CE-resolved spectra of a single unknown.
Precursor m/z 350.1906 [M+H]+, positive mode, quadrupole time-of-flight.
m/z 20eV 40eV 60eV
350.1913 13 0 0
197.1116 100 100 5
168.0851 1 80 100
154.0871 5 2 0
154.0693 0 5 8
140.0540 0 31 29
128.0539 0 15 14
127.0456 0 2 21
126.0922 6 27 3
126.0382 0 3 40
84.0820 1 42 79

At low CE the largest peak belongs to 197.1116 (C10H17N2S+); by high CE, 168.0851 (C9H14NS+) is largest.
fragments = 197.1116 C10H17N2S+; 168.0851 C9H14NS+; 140.0540 C7H10NS+; 128.0539 C6H10NS+; 127.0456 C6H9NS+; 126.0922 C7H12NO+; 126.0382 C6H8NS+; 84.0820 C5H10N+
formula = C18H27N3O2S
smiles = CC(=O)NC1(C(=O)N2CCCC(c3nc(C)c(C)s3)C2)CCCC1
